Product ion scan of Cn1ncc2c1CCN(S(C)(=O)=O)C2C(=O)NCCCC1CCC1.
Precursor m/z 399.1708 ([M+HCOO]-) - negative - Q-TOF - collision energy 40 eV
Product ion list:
78.986 = 100 "CH3O2S-"
63.962 = 19 "O2S-"
353.161 = 16
119.010 = 4
70.030 = 4 "C3H4NO-"
275.177 = 4
208.089 = 2
